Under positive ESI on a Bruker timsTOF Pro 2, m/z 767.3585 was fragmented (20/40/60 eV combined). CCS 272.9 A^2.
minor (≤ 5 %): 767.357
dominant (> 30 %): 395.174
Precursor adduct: [2M+Na]+
From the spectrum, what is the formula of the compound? C24H24N2O2
